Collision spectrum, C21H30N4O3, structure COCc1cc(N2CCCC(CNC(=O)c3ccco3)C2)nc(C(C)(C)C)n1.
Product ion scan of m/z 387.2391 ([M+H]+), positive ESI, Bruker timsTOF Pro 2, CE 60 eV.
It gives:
5-30%: [96.081 [C6H10N+], 339.182 [C19H23N4O2+], 232.181 [C14H22N3+], 216.150 [C13H18N3+], 248.176 [C14H22N3O+], 357.192 [C19H25N4O3+]]
30-100%: [95.013 [C5H3O2+], 371.208 [C20H27N4O3+]]
Ion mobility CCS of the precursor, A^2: 194.8
